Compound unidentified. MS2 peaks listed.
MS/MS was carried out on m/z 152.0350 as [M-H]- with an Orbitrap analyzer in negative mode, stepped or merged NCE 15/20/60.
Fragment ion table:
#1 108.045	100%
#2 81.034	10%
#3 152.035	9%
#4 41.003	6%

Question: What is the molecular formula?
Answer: C7H7NO3
Question: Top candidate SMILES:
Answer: O=C(O)c1ocnc1C1CC1
